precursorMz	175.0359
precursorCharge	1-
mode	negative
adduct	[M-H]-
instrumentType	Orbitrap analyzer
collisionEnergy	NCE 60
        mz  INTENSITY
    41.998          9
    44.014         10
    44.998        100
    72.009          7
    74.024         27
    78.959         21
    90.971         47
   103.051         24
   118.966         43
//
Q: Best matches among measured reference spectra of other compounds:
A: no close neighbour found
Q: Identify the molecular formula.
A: C5H8N2O5
Q: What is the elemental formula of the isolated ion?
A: C5H7N2O5-
Q: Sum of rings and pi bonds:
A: 3
